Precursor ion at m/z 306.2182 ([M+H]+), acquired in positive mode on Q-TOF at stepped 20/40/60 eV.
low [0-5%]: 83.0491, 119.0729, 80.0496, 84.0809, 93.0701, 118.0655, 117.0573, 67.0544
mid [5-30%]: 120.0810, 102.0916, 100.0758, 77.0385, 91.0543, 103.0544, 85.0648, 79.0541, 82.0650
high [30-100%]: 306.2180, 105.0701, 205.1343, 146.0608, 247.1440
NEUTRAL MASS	305.2103
FORMULA	C17H27N3O2
SMILES	CCN(C)Cc1cccc(CNC(=O)NCC2CCCO2)c1
NAME	1-[(3-{[ethyl(methyl)amino]methyl}phenyl)methyl]-3-[(oxolan-2-yl)methyl]urea
